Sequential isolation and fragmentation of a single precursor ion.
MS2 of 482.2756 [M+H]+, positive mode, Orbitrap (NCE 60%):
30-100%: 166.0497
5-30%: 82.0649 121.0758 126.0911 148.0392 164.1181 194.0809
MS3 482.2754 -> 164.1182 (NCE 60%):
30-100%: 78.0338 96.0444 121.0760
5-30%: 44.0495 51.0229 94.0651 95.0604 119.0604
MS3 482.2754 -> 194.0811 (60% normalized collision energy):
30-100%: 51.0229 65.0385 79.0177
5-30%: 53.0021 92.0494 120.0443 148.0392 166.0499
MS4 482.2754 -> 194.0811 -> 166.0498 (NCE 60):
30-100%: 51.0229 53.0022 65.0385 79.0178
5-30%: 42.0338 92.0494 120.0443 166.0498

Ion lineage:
C26H36N5O4+ -(C17H22N2O4)-> C9H14N3+
C26H36N5O4+ -(C16H24N4O)-> C10H12NO3+ -(C2H4)-> C8H8NO3+
Formula	C26H35N5O4
Smiles	CCOC(=O)c1[nH]c(C)c(C(=O)N2CCC(CC(=O)N3CCN(c4ccccn4)CC3)CC2)c1C
